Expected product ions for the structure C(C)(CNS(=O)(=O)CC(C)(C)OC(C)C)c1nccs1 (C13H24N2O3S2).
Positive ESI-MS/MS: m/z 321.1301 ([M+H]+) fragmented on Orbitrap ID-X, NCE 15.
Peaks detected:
over 30% | 205.0099 [C6H9N2O2S2+]; 261.0725 [C10H17N2O2S2+]
5 to 30% | 279.0832 [C10H19N2O3S2+]; 321.1300 [C13H25N2O3S2+]
